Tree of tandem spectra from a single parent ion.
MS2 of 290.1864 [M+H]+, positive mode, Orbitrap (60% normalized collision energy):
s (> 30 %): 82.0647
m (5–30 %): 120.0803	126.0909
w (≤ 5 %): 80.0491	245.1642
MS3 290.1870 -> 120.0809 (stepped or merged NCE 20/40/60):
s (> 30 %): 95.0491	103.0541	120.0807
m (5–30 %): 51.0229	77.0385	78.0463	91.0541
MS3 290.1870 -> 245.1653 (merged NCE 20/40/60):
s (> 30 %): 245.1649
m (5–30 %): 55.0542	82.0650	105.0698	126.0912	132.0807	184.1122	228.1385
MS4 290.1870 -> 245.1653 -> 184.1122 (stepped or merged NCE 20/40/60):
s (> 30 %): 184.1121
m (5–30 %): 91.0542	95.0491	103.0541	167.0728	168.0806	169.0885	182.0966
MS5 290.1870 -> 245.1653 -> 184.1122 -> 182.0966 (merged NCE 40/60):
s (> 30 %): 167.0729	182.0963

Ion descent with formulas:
C16H24N3O2+ -(C8H14N2O2)-> C8H10N+
C16H24N3O2+ -(CH3NO)-> C15H21N2O+ -(C2H7NO)-> C13H14N+ -(H2)-> C13H12N+
- Molecular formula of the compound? C16H23N3O2
- Chemical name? 3-phenyl-2-[3-(pyrrolidin-3-yl)propanamido]propanamide
- Which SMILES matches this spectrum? NC(=O)C(Cc1ccccc1)NC(=O)CCC1CCNC1
